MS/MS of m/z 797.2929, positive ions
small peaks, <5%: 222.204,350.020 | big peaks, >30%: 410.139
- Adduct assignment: [2M+Na]+
- Which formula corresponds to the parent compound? C19H19F2N5O2
- What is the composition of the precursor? C38H38F4N10NaO4+
- MS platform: Bruker timsTOF Pro 2
- Collision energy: 20 eV
- Collision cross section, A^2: 263.9
